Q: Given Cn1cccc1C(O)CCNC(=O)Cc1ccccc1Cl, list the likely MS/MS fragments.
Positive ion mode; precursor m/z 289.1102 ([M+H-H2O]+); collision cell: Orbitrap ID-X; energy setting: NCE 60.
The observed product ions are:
42.0337(35) C2H4N+
56.0492(10) C3H6N+
79.0538(25) C6H7+
80.0491(3) C5H6N+
91.0539(3) C7H7+
93.0695(3) C7H9+
95.0488(5) C6H7O+
103.0538(2) C8H7+
105.0569(4) C7H7N+
120.0804(100) C8H10N+
125.0149(4) C7H6Cl+
